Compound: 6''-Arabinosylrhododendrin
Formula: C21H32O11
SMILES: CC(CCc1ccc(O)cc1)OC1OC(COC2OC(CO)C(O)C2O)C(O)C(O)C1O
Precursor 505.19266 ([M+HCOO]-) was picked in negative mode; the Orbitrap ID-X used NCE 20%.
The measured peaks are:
small peaks (0-5%): 51.02265
mid-size peaks (5-30%): 327.14252
big peaks (30-100%): 459.18466
